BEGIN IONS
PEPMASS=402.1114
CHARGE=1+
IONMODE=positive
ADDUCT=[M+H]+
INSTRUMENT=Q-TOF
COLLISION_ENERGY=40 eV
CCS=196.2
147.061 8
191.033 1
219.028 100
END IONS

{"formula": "C20H20FN3OS2", "precursor_ion": "C20H21FN3OS2+", "smiles": "Cc1csc(N2CCN(C(=O)c3cc(C)c(-c4ccc(F)cc4)s3)CC2)n1"}
